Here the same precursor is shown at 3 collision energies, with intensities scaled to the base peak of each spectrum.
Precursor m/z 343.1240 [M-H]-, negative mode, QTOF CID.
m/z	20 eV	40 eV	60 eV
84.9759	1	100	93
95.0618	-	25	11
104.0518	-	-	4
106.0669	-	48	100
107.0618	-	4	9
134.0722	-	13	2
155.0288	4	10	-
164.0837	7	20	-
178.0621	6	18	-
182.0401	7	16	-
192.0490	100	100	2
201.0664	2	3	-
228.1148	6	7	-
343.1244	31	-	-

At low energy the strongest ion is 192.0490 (C10H10NOS-), but at high energy 106.0669 (C7H8N-) outgrows it.
FRAGMENTS: 192.0490 C10H10NOS-; 182.0401 C7H8N3OS-; 178.0621 C8H8N3O2-; 164.0837 C8H10N3O-; 134.0722 C7H8N3-; 106.0669 C7H8N-; 95.0618 C5H7N2-; 84.9759 C3HOS-
FORMULA: C17H20N4O2S
SMILES: Cc1ccc(NC(=O)C2CSCN2C(=O)c2cc(C)nn2C)cc1
